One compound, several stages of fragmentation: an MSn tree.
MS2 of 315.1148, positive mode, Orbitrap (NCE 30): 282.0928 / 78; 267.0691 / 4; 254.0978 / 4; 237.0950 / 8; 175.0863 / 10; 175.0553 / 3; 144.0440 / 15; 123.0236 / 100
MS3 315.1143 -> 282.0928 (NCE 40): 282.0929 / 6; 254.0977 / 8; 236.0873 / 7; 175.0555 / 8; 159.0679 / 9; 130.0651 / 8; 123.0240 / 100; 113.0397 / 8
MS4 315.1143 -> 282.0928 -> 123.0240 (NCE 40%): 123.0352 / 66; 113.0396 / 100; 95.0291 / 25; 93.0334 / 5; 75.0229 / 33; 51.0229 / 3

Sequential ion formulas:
C17H16FN2O3+ -(H3NO)-> C17H13FNO2+ -(C10H9NO)-> C7H4FO+
Which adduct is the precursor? [M+H]+. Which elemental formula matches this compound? C17H15FN2O3. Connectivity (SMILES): Cn1cc(C=CC(=O)c2cccc(F)c2)cc1C=CC(=O)NO.
